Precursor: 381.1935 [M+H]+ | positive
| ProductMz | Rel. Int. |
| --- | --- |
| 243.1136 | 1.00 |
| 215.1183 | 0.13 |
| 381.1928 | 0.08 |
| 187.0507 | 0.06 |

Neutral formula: C21H24N4O3. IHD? 12. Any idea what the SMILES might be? COc1ncccc1N(C)C(=O)c1nn(-c2ccccc2)cc1OCC(C)C. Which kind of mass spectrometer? Bruker timsTOF Pro 2. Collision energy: 20 eV. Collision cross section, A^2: 191.9.
